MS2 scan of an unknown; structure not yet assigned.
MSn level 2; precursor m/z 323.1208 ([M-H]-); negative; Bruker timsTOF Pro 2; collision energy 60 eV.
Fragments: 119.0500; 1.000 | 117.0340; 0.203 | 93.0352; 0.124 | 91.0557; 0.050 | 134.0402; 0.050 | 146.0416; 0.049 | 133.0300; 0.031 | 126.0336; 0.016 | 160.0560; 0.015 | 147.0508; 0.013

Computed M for [M-H]-: 323.1208 + 1.0073 = 324.1281
formula_candidates=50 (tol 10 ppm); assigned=C19H17FN2O2; error=+2.1 ppm; rdbe=12
Identify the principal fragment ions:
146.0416 C9H5FN-, loss of C10H11NO2
134.0402 C8H5FN-, loss of C11H11NO2
133.0300 C8H5O2-, loss of C11H11FN2
119.0500 C8H7O-, loss of C11H9FN2O
117.0340 C8H5O-, loss of C11H11FN2O
91.0557 C7H7-, loss of C12H9FN2O2
The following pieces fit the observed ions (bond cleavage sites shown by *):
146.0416 *Cc1c[nH]c2cc(F)ccc12
134.0402 *c1c[nH]c2cc(F)ccc12
119.0500 *C1COc2ccccc21
117.0340 *C1COc2ccccc21
Identification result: N-[2-(6-fluoro-1H-indol-3-yl)ethyl]-2,3-dihydro-1-benzofuran-3-carboxamide (C19H17FN2O2) with SMILES O=C(NCCc1c[nH]c2cc(F)ccc12)C1COc2ccccc21.
